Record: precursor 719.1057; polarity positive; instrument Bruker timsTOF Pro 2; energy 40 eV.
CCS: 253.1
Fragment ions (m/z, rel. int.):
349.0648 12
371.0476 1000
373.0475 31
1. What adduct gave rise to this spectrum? [2M+Na]+
2. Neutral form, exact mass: 348.0580
3. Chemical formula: C16H13FN2O4S
